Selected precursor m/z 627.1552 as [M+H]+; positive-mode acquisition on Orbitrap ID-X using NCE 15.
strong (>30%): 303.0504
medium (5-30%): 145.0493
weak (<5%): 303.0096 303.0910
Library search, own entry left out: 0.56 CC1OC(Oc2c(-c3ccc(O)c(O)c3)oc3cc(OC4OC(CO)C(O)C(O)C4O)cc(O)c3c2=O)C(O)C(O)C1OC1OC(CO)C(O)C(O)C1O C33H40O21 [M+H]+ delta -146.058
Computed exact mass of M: 626.1483
Which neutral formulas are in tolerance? C27H30O17 (-0.6 ppm), C18H29ClF5N10O3PS (-1.9 ppm), C26H33ClFN6O3PS2 (+2.2 ppm), C43H24ClFO2 (+4.9 ppm); 557 CHNOPSFCl formulas within 5 ppm
State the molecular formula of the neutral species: C27H30O17
Any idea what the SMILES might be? OCC1OC(OC2C(CO)OC(Oc3c(-c4ccc(O)c(O)c4)oc4cc(O)cc(O)c4c3=O)C(O)C2O)C(O)C(O)C1O
